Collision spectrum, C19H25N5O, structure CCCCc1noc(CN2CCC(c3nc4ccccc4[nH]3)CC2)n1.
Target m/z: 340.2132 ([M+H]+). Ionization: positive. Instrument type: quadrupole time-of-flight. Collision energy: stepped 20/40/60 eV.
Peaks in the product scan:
80.0499 2,
81.0574 3,
94.0655 6,
96.0811 100,
119.0608 5,
171.0923 7,
214.1346 66,
340.2136 40
CCS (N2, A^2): 183.3
